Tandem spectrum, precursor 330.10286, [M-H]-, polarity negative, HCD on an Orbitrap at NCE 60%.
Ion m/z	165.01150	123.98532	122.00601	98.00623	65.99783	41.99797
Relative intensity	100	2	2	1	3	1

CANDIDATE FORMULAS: C15H17N5O2S (-0.5 ppm), C10H17F4N5OS (+3.5 ppm), C10H21NO11 (-4.0 ppm); 29 CHNOPSFCl formulas within 5 ppm
FORMULA: C15H17N5O2S
SMILES: CCn1nccc1C(=O)NCCn1c(C)nc2sccc2c1=O
